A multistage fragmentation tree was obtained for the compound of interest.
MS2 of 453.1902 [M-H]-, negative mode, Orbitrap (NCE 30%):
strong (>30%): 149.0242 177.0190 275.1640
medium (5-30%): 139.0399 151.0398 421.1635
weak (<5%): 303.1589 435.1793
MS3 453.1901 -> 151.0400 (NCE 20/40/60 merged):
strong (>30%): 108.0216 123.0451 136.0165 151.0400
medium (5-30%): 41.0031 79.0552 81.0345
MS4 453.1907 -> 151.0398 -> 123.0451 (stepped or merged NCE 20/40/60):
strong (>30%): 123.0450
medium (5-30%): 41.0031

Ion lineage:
C26H29O7- -(C18H22O4)-> C8H7O3- -(CO)-> C7H7O2-
formula: C26H30O7
smiles: C=C(C)C(CC=C(C)C)Cc1c(O)cc(OC)c2c1OC(c1ccc(O)cc1O)C(O)C2=O
name: Kushenol I
